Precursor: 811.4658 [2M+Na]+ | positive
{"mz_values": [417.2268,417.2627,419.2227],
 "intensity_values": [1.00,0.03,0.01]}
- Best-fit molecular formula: C23H30N4O2
- Formula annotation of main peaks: 417.2268 C23H30N4NaO2+
- From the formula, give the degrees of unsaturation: 11
- Instrument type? Bruker timsTOF Pro 2
- CE: 40 eV
- Collision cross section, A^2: 274.0
